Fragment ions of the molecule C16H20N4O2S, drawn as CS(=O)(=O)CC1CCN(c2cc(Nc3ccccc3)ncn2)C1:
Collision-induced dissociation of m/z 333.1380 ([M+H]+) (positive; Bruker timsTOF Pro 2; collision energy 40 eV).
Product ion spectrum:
+++ (30-100%): m/z 333.138 / 253.145 / 239.130 / 225.114 / 212.106 / 211.099 / 200.106 / 199.099
CCS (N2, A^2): 182.9
